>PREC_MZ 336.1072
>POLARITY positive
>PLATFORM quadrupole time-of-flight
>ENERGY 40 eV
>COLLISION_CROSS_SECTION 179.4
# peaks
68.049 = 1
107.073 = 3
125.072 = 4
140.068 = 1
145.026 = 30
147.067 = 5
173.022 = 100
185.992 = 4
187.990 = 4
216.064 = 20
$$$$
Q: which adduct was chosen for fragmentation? [M+H]+. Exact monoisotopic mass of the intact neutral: 335.0994. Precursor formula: C15H13F3N5O+. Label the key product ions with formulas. 216.064 C10H9F3NO+, 173.022 C8H4F3O+, 145.026 C7H4F3+. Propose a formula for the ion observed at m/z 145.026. C7H4F3+. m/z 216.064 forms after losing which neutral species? C5H4N4. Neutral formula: C15H12F3N5O. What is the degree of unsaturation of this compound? 11. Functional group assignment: amide; nitrile; benzene ring; trifluoromethyl. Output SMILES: N#Cc1nccnc1NCCNC(=O)c1ccc(C(F)(F)F)cc1. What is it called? N-{2-[(3-cyanopyrazin-2-yl)amino]ethyl}-4-(trifluoromethyl)benzamide.
